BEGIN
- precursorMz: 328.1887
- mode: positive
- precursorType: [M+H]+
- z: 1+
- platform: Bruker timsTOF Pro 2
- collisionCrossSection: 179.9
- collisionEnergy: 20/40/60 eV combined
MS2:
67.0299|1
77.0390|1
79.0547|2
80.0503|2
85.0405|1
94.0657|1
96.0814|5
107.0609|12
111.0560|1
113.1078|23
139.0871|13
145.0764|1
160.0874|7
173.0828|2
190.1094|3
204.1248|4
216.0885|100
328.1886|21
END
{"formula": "C16H21N7O", "name": "N-[1-(4,6-dimethylpyrimidin-2-yl)-1H-pyrazol-5-yl]-2,5-diazabicyclo[2.2.2]octane-2-carboxamide", "smiles": "Cc1cc(C)nc(-n2nccc2NC(=O)N2CC3CCC2CN3)n1"}
